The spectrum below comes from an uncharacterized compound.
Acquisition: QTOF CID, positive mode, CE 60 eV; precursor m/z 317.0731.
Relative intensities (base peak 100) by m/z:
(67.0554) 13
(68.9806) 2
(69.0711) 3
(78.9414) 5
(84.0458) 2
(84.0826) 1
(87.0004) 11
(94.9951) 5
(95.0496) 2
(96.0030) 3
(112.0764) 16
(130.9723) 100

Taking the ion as [M+H]+, the neutral mass is 317.0731 - 1.0073 = 316.0658 Da.
Mass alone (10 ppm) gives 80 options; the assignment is C13H17ClN2O3S, error +3.1 ppm, RDBE 6.
Diagnostic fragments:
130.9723 C5H4ClS+, loss of C8H14N2O3
112.0764 C6H10NO+, loss of C7H8ClNO2S
96.0030 C5H4S+, loss of C8H14ClN2O3
94.9951 C5H3S+, loss of C8H15ClN2O3
67.0554 C5H7+, loss of C8H11ClN2O3S
Best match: methyl (1S,3R)-3-({[(5-chlorothiophen-2-yl)methyl]carbamoyl}amino)cyclopentane-1-carboxylate (C13H17ClN2O3S), SMILES C(NC(=O)NC1CCC(C(=O)OC)C1)c1ccc(Cl)s1
